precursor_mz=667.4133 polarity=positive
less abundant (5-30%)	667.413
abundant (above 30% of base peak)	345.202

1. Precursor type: [2M+Na]+
2. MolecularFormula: C15H26N6O2
3. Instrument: Bruker timsTOF Pro 2
4. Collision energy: 20 eV
5. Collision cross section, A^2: 252.1
